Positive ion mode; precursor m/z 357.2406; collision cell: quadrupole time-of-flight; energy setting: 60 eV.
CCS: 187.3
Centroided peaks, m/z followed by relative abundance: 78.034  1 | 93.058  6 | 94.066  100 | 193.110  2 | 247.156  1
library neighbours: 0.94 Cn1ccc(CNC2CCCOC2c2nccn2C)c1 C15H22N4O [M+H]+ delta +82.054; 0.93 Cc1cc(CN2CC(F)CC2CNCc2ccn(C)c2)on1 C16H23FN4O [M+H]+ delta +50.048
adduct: [M+H]+
formula: C19H28N6O
groups: secondary amine, piperidine, morpholine, pyrimidine
smiles: Cn1cccc1CNC1CCCN(c2cc(N3CCOCC3)ncn2)C1
